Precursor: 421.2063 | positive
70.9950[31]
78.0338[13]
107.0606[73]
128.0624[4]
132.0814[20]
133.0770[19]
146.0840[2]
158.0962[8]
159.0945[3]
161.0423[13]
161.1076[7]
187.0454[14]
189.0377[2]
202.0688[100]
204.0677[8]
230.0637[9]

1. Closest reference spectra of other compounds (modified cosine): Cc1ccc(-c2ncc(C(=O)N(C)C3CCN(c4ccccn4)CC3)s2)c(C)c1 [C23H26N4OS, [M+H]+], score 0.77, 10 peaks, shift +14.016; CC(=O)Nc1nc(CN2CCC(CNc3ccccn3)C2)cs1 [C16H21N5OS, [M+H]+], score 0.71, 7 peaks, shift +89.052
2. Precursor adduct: [M+H]+
3. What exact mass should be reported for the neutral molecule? 420.1984
4. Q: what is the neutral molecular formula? C24H28N4OS
5. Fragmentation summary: 202.0688 C12H12NS+; 132.0814 C9H10N+; 107.0606 C6H7N2+
6. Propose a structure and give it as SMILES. O=C(c1sc(-c2ccc(C)cc2C)nc1C)N(C)C1CCN(c2ccccn2)CC1
7. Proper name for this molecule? 2-(2,4-dimethylphenyl)-N,4-dimethyl-N-[1-(pyridin-2-yl)piperidin-4-yl]-1,3-thiazole-5-carboxamide
8. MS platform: Bruker timsTOF Pro 2
9. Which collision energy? 60 eV
10. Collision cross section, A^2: 211.9
